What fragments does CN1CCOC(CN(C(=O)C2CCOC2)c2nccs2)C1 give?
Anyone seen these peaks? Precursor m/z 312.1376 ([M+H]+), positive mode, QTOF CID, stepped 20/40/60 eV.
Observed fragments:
{[70.0654,2] C4H8N+ / [72.0810,4] C4H10N+ / [86.0060,5] C3H4NS+ / [88.0758,4] C4H10NO+ / [99.0446,3] C5H7O2+ / [100.0764,3] C5H10NO+ / [111.0018,3] C4H3N2S+ / [112.0764,6] C6H10NO+ / [113.0177,9] C4H5N2S+ / [114.0923,19] C6H12NO+ / [139.0332,19] C6H7N2S+ / [157.0437,14] C6H9N2OS+ / [214.1013,100] C9H16N3OS+ / [216.0982,7] / [312.1382,74] C14H22N3O3S+}
